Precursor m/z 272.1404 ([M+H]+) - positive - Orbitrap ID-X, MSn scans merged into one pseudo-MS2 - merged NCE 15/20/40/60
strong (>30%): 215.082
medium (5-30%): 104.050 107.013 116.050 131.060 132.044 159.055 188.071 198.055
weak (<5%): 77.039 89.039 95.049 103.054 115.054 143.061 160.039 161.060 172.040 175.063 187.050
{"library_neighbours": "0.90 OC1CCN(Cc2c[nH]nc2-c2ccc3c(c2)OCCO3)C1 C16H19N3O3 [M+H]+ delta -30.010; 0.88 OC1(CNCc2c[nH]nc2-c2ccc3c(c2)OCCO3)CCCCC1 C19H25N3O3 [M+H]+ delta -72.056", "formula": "C15H17N3O2", "fragments": "215.082 C12H11N2O2+, 159.055 C9H7N2O+, 131.060 C8H7N2+", "diagnostic_ions": "77.039 = phenyl", "smiles": "c1cc2c(cc1-c1[nH]ncc1CNC1CC1)OCCO2"}
